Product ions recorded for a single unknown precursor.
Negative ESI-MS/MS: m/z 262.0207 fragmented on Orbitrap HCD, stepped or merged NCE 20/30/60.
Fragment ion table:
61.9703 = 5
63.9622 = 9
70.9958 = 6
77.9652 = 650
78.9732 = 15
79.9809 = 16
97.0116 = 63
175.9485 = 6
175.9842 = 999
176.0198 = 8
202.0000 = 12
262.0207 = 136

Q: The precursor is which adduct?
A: [M-H]-
Q: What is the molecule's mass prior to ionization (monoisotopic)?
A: 263.0286
Q: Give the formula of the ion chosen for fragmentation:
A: C9H12NO4S2-
Q: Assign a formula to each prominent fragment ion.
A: 175.9842 C5H6NO2S2-, 97.0116 C5H5S-, 77.9652 NO2S-
Q: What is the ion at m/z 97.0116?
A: C5H5S-
Q: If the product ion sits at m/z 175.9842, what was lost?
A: C4H6O2
Q: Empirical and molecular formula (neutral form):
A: C9H13NO4S2
Q: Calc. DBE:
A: 4
Q: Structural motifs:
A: carboxylic acid, sulfonamide, thiophene
Q: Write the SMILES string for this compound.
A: Cc1ccsc1S(=O)(=O)NC(C)CC(=O)O
